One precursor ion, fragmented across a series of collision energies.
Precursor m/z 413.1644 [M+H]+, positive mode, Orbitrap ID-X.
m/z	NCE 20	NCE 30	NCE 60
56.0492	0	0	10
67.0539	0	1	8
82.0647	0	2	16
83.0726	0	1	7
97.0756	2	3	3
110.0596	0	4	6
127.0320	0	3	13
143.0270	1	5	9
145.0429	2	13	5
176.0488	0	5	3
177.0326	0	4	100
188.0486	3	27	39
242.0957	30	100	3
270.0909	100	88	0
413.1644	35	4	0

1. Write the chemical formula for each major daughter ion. 270.0909 C11H16N3O3S+; 242.0957 C10H16N3O2S+; 188.0486 C6H10N3O2S+; 145.0429 C5H9N2OS+; 82.0647 C5H8N+; 56.0492 C3H6N+
2. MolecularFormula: C21H24N4O3S
3. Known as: 1-[(1-ETHYL-1H-IMIDAZOL-4-YL)SULFONYL]-N-(NAPHTHALEN-1-YL)PIPERIDINE-4-CARBOXAMIDE
4. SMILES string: CCn1cnc(S(=O)(=O)N2CCC(C(=O)Nc3cccc4ccccc34)CC2)c1
